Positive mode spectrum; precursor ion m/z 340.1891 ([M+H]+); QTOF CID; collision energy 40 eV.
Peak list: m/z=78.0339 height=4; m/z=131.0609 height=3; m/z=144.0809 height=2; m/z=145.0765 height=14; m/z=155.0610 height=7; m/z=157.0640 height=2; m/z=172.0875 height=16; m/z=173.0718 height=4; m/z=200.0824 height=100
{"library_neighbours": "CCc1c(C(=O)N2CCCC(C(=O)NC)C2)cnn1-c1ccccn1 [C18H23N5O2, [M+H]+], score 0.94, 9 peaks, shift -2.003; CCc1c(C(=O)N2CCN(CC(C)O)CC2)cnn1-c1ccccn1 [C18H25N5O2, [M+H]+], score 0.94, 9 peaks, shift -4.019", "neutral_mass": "339.1808", "formula": "C17H21N7O", "precursor_ion": "C17H22N7O+", "fragments": "200.0824 C11H10N3O+; 172.0875 C10H10N3+; 155.0610 C10H7N2+; 78.0339 C5H4N+", "smiles": "CCc1c(C(=O)NCc2nncn2C(C)C)cnn1-c1ccccn1"}
